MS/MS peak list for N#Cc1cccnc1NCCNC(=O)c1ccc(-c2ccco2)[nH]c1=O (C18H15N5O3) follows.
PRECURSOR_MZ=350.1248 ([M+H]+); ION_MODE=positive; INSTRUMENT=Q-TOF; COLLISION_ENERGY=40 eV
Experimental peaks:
188.035 100 C10H6NO3+
187.051 12 C10H7N2O2+
146.072 10 C8H8N3+
231.077 9 C12H11N2O3+
132.045 4 C8H6NO+
104.050 2 C7H6N+
105.034 2
